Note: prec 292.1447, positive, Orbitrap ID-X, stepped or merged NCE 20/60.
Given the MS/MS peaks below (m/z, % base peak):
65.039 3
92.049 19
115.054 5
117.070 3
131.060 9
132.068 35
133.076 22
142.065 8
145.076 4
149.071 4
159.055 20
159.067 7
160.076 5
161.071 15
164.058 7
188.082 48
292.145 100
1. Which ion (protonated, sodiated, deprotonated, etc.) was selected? [M+H]+
2. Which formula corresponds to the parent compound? C18H17N3O
3. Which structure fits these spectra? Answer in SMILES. Cn1cnc2cc(C(=O)N3CCc4ccccc4C3)ccc21
